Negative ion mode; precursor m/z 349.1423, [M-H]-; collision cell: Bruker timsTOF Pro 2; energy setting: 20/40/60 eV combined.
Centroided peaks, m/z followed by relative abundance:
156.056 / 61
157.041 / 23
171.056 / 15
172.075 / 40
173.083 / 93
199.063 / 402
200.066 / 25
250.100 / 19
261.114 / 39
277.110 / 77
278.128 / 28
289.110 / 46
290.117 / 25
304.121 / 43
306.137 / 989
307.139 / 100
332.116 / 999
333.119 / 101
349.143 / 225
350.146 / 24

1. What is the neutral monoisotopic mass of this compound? 350.1491
2. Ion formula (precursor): C18H17N6O2-
3. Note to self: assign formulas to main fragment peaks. 332.116 C18H14N5O2-; 306.137 C17H16N5O-; 277.110 C16H13N4O-; 199.063 C10H7N4O-; 173.083 C9H9N4-
4. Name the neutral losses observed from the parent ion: H3N (ammonia) to 332.116, CHNO (isocyanic acid) to 306.137
5. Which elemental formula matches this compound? C18H18N6O2
6. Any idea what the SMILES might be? n1c(-c2cccc(NC(=O)c3ccc(CNC(N)=O)cc3)c2)n[nH]c1C
